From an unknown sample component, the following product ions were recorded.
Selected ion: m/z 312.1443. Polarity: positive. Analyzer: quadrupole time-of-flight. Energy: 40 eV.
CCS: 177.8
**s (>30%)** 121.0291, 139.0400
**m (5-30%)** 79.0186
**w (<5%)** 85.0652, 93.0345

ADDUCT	[M+H]+
FORMULA	C15H21NO6
SMILES	Cc1oc(CNC(=O)C(C)OCC2CCCO2)cc1C(=O)O
